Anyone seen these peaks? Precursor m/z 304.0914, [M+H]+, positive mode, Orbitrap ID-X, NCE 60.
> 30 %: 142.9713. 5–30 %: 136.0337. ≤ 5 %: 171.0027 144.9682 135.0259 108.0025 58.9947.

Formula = C17H18ClNS
Smiles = Clc1ccc(SCCN2CCc3ccccc3C2)cc1
